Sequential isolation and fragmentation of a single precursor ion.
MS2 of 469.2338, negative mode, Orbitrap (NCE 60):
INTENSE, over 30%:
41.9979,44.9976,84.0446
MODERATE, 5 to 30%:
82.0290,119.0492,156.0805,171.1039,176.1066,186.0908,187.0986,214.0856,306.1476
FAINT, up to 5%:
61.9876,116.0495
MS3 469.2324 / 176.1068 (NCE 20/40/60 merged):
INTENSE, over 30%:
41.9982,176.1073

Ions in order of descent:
C26H33N2O6-, minus C15H19NO5 gives C11H14NO-
- Ionized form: [M+HCOO]-
- Formula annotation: C25H32N2O4
- SMILES: COC(=O)CCCNC(=O)C(Cc1ccccc1)NC(=O)c1ccc(C(C)(C)C)cc1
